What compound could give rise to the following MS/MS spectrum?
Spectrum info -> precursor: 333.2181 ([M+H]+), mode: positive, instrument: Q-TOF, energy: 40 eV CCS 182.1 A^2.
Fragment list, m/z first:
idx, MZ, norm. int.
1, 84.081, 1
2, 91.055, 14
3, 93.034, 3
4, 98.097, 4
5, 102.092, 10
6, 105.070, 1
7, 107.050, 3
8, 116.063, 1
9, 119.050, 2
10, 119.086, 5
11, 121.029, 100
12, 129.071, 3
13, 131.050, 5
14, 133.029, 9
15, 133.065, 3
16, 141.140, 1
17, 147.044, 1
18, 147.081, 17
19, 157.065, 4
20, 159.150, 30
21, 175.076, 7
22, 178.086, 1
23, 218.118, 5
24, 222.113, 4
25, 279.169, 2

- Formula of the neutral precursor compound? C19H28N2O3
- Give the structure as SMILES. CC1CN(C(=O)c2ccccc2OC2CCC2)CC(C)N1CCO
